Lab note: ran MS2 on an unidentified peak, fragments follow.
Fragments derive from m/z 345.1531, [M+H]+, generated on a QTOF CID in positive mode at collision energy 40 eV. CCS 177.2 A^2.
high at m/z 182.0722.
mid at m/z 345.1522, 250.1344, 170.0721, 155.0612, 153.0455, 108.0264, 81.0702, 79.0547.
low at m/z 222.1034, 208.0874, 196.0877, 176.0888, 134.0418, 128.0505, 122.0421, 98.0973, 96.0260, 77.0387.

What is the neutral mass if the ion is [M+H]+? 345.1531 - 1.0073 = 344.1458 Da.
Of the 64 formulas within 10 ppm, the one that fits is C18H18F2N4O (+2.8 ppm, RDBE 11).
Product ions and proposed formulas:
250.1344 C16H16N3+, loss of C2H3F2NO
155.0612 C7H8FN2O+, loss of C11H11FN2
153.0455 C7H6FN2O+, loss of C11H13FN2
134.0418 C5H6F2NO+, loss of C13H13N3
108.0264 C3H4F2NO+, loss of C15H15N3
81.0702 C6H9+, loss of C12H10F2N4O
79.0547 C6H7+, loss of C12H12F2N4O
Explained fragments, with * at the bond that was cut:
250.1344 *CC(CNc1nc2ccccc2cc1C#N)CC(*)C
108.0264 *CN(*)C(=O)C(F)F
Assigned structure CC1CC(CNc2nc3ccccc3cc2C#N)CN1C(=O)C(F)F; molecular formula C18H18F2N4O.
